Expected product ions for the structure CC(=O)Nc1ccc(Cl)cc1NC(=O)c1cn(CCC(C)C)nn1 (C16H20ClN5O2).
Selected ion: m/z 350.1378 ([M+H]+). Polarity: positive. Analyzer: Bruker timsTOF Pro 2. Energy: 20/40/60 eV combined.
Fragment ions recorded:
308.128 100 C14H19ClN5O+
209.036 47
290.117 39 C14H17ClN5+
153.022 30 C7H6ClN2+
280.121 22
167.038 19 C8H8ClN2+
165.022 16 C8H6ClN2+
181.041 14
262.111 11
179.038 11
180.034 10
140.108 9
182.027 8
141.022 8 C6H6ClN2+
206.049 8
166.098 7 C8H12N3O+
204.034 6
181.017 6 C8H6ClN2O+
245.153 5
